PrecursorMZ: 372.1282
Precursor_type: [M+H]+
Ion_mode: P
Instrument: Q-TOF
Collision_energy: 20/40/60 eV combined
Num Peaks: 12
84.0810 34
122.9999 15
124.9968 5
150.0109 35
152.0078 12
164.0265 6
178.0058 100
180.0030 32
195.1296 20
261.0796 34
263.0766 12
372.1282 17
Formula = C20H19ClFN3O
Smiles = O=C(c1[nH]c2ccccc2c1Cl)N1CCC(Nc2ccc(F)cc2)CC1
